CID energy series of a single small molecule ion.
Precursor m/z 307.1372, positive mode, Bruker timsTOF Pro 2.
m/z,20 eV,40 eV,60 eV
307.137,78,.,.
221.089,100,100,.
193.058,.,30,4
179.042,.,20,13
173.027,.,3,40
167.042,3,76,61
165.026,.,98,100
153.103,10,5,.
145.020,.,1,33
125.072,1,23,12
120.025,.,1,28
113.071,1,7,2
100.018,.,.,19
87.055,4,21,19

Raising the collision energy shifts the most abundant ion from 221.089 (C12H11F2N2+) to 165.026 (C8H3F2N2+).
Q: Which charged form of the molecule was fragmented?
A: [M+H]+
Q: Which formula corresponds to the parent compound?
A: C15H16F2N4O
Q: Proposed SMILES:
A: C1(N2CCNC2=O)CCN(c2c(F)cc(C#N)cc2F)CC1
Q: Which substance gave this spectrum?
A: 3,5-difluoro-4-[4-(2-oxoimidazolidin-1-yl)piperidin-1-yl]benzonitrile
